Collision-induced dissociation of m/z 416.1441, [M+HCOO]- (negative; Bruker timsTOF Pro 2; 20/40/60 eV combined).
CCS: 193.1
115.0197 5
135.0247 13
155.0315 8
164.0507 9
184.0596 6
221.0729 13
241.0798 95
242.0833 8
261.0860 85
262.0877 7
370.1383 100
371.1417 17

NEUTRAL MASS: 371.1457
CANDIDATE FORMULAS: C17H20F3N3O3 (+0.6 ppm), C12H27ClN5O4P (-8.1 ppm), C15H28ClFNO4P (+8.2 ppm), C15H22FN5O3S (+8.5 ppm), C13H24F3N5S2 (+9.1 ppm); 81 CHNOPSFCl formulas within 10 ppm
FORMULA: C17H20F3N3O3
FRAGMENTS: 370.1383 C17H19F3N3O3-, 261.0860 C11H12F3N2O2-, 241.0798 C11H11F2N2O2-
SMILES: Cc1noc(C)c1CN(C)C(=O)NCc1cccc(OCC(F)(F)F)c1
NAME: 3-[(3,5-dimethyl-1,2-oxazol-4-yl)methyl]-3-methyl-1-{[3-(2,2,2-trifluoroethoxy)phenyl]methyl}urea
